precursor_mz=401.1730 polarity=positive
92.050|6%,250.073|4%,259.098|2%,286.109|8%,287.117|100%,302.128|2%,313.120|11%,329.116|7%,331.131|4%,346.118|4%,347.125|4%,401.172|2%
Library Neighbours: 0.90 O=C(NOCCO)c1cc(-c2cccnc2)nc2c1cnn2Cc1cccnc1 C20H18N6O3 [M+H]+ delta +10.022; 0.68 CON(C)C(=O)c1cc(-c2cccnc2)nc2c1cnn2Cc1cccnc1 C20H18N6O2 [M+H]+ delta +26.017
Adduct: [M+H]+
Formula: C22H20N6O2
Fragments: 346.118 C18H14N6O2+; 329.116 C18H13N6O+; 313.120 C18H13N6+; 286.109 C17H12N5+; 92.050 C6H6N+
Smiles: O=C(NOCC1CC1)c1cc(-c2cccnc2)nc2c1cnn2Cc1cccnc1
Name: N-(cyclopropylmethoxy)-6-(pyridin-3-yl)-1-[(pyridin-3-yl)methyl]-1H-pyrazolo[3,4-b]pyridine-4-carboxamide
Instrument: Bruker timsTOF Pro 2
Collision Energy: 40 eV
Ccs: 202.2
